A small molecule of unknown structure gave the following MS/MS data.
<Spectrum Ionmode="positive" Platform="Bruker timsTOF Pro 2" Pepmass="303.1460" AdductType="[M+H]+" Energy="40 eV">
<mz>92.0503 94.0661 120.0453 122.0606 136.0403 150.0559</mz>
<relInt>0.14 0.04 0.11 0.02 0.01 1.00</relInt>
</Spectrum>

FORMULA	C15H18N4O3
SMILES	C1C(O)C(n2cccn2)C1NC(=O)c1ccc(C)nc1OC
